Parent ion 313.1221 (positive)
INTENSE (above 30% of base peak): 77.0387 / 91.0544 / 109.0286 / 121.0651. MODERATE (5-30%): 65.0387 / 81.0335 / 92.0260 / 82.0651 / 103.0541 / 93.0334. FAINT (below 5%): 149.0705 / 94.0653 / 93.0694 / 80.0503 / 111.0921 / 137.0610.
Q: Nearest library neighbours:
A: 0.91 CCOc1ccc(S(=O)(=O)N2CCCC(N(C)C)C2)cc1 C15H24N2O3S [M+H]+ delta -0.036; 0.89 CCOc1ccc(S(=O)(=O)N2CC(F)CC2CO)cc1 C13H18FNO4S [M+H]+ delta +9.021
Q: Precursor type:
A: [M+H]+
Q: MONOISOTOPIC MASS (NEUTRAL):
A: 312.1144
Q: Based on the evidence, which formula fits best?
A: C14H20N2O4S
Q: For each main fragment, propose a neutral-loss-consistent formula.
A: 121.0651 C8H9O+; 103.0541 C8H7+; 92.0260 C6H4O+; 91.0544 C7H7+; 82.0651 C5H8N+; 81.0335 C5H5O+; 77.0387 C6H5+; 65.0387 C5H5+
Q: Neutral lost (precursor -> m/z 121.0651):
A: C6H12N2O3S
Q: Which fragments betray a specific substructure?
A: 77.0387 = phenyl
Q: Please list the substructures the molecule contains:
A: amide; sulfonamide; benzene ring; piperidine
Q: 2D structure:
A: CCOc1ccc(S(=O)(=O)N2CCC(C(N)=O)CC2)cc1
Q: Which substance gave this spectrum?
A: 1-(4-ethoxybenzenesulfonyl)piperidine-4-carboxamide
Q: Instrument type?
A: Bruker timsTOF Pro 2
Q: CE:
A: 60 eV
Q: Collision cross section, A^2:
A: 169.4
